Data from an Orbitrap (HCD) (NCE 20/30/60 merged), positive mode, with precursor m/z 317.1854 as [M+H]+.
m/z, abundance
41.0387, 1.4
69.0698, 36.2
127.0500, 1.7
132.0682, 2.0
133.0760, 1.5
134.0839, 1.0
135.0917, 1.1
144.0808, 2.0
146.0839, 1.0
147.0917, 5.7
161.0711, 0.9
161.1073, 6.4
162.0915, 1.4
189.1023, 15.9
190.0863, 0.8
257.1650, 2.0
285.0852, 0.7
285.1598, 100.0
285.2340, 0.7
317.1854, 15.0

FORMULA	C18H24N2O3
PRECURSOR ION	C18H25N2O3+
FRAGMENTS	285.1598 C17H21N2O2+; 189.1023 C11H13N2O+; 161.1073 C10H13N2+; 147.0917 C9H11N2+; 69.0698 C5H9+
RDBE	8
SMILES	COCCN1C(=O)CCc2cc(NC(=O)C3CCCC3)ccc21
NAME	N-[1-(2-METHOXYETHYL)-2-OXO-1,2,3,4-TETRAHYDROQUINOLIN-6-YL]CYCLOPENTANECARBOXAMIDE
